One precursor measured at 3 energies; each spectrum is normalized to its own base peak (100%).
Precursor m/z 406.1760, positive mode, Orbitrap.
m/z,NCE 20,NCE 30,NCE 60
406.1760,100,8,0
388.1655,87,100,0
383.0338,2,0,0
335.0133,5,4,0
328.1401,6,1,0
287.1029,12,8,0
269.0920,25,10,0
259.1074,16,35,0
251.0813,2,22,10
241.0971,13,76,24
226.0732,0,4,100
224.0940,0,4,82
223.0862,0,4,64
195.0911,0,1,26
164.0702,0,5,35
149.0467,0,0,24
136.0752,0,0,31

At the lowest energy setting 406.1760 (C23H24N3O4+) is the base peak; at the highest, 226.0732 (C13H10N2O2+) is.
Question: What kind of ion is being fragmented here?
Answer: [M+H]+
Question: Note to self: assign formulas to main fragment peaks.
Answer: 388.1655 C23H22N3O3+; 269.0920 C15H13N2O3+; 251.0813 C15H11N2O2+; 241.0971 C14H13N2O2+; 226.0732 C13H10N2O2+; 224.0940 C14H12N2O+; 223.0862 C14H11N2O+; 195.0911 C13H11N2+
Question: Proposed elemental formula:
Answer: C23H23N3O4
Question: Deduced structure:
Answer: COc1ccc(C)cc1NC(=O)c1ccc(C(=O)Nc2cc(C)ccc2OC)nc1
